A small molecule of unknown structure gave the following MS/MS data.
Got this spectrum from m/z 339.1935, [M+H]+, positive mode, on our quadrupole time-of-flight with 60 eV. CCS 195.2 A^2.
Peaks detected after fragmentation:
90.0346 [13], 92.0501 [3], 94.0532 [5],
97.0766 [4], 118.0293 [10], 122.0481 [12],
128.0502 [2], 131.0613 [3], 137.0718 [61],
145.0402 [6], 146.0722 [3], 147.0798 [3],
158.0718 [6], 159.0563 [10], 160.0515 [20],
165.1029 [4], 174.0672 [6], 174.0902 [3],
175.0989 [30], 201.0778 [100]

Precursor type [M+H]+; M(neutral) = 339.1935 - 1.0073 = 338.1862 Da.
35 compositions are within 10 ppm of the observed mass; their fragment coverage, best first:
C18H22N6O +2.1 ppm, 100%
C17H26N2O5 +6.1 ppm, 94%
C10H24ClFN10 +1.3 ppm, 80%
C13H22F4N6 +6.0 ppm, 77%
Top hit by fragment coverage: C18H22N6O [+2.1 ppm, RDBE 11]
Explained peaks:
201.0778 C10H9N4O+, loss of C8H14N2
175.0989 C9H11N4+, loss of C9H12N2O
137.0718 C7H9N2O+, loss of C11H14N4
118.0293 C7H4NO+, loss of C11H19N5
90.0346 C6H4N+, loss of C12H19N5O
Fragment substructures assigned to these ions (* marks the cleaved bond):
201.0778 *C(=O)Nc1cccc(-c2nncn2C)c1
175.0989 *Nc1cccc(-c2nncn2C)c1
137.0718 *C(=O)c1cc(C(C)C)nn1*
118.0293 *C(=O)Nc1cccc(*)c1
Result: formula C18H22N6O, SMILES CCn1nc(C(C)C)cc1C(=O)Nc1cccc(-c2nncn2C)c1
